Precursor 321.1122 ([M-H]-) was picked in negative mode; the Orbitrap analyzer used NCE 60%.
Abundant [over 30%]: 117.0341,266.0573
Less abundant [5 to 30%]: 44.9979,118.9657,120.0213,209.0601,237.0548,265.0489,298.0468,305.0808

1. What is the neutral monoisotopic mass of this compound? 322.1205
2. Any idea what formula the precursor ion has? C20H17O4-
3. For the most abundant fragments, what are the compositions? 266.0573 C16H10O4-, 237.0548 C15H9O3-, 117.0341 C8H5O-
4. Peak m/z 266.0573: C16H10O4-
5. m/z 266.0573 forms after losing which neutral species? C4H7
6. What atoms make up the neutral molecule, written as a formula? C20H18O4
7. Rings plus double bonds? 12
8. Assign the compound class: Phenylpropanoids and polyketides > Flavonoids > Flavones
9. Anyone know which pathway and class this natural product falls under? Shikimates and Phenylpropanoids / Flavonoids / Flavones
10. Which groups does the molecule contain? phenol; benzene ring; prenyl
11. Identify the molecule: Licoflavone A
12. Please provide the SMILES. CC(C)=CCc1cc2c(=O)cc(-c3ccc(O)cc3)oc2cc1O
